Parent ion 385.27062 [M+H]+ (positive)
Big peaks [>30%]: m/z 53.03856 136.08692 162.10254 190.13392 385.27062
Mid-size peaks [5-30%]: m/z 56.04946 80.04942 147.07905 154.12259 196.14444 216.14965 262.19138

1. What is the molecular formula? C21H32N6O
2. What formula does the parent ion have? C21H33N6O+
3. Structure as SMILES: CCc1cc(N2CCCC(Nc3cc(COC)nc(C(C)(C)C)n3)C2)ncn1
4. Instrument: Orbitrap ID-X, MSn scans merged into one pseudo-MS2
5. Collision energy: stepped or merged NCE 20/40/45/60
